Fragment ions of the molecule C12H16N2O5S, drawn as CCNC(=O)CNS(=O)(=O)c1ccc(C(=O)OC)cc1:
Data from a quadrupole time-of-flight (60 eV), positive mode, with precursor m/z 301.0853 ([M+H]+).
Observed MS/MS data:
75.023; 99 "C6H3+"
77.039; 37 "C6H5+"
92.026; 21 "C6H4O+"
103.018; 69 "C7H3O+"
119.013; 100 "C7H3O2+"
120.021; 57 "C7H4O2+"
135.045; 28 "C8H7O2+"
151.993; 16 "C7H4O2S+"
